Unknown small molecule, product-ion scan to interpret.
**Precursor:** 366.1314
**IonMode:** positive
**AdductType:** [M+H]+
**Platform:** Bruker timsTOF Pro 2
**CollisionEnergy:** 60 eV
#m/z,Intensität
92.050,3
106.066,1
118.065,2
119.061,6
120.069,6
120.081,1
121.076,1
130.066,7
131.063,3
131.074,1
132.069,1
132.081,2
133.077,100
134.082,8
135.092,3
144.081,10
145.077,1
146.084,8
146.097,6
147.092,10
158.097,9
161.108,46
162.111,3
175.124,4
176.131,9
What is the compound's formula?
C17H23N3O2S2
Output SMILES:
CC1CCN(C)c2ccccc2N1Cc1csc(CS(C)(=O)=O)n1
